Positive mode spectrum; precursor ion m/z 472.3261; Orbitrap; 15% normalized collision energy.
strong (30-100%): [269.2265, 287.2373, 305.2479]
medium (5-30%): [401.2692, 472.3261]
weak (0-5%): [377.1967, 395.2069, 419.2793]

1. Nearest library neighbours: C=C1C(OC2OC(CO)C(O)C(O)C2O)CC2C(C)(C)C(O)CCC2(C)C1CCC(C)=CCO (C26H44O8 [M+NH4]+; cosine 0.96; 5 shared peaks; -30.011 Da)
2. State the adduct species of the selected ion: [M+NH4]+
3. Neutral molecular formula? C25H42O7
4. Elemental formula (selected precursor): C25H46NO7+
5. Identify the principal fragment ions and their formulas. 419.2793 C25H39O5+, 401.2692 C25H37O4+, 305.2479 C20H33O2+, 287.2373 C20H31O+, 269.2265 C20H29+
6. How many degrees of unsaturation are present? 5
7. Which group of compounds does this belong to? Prenol lipids / Diterpenoids
8. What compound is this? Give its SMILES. C=C1C(OC2OCC(O)C(O)C2O)CC2C(C)(C)C(O)CCC2(C)C1CCC(C)=CCO
